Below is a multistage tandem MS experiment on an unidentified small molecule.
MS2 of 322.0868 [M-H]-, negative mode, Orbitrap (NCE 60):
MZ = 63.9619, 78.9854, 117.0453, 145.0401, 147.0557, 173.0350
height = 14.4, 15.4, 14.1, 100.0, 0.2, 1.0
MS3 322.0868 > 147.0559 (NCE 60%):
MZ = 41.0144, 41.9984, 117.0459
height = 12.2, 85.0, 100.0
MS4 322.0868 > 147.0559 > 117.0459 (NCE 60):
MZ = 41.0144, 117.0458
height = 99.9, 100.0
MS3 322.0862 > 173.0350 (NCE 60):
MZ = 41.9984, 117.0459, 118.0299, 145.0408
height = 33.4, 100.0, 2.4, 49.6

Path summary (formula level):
C14H16N3O4S- -(C6H9NO3S)-> C8H7N2O- -(CH2O)-> C7H5N2-
C14H16N3O4S- -(C5H11NO2S)-> C9H5N2O2-
Q: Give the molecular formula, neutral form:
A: C14H17N3O4S
Q: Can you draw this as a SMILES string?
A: C1CC(S(C)(=O)=O)CN1C(=O)Cn1c(=O)[nH]c2ccccc21
